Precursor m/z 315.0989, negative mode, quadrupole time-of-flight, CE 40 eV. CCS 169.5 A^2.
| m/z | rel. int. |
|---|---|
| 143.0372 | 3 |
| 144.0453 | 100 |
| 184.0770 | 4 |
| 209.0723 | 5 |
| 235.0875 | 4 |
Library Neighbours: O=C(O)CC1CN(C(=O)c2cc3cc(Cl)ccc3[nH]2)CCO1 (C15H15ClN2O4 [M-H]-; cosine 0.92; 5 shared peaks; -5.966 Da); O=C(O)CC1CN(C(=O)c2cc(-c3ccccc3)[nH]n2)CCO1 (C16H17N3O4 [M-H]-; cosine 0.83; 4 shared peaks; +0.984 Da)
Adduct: [M-H]-
Formula: C16H16N2O5
Fragments: 235.0875 C15H11N2O-; 209.0723 C13H9N2O-; 144.0453 C9H6NO-
Groups: carboxylic acid, amide, benzene ring, pyridine, morpholine
Smiles: O=C(O)CC1CN(C(=O)c2cc3ccccc3c(=O)[nH]2)CCO1
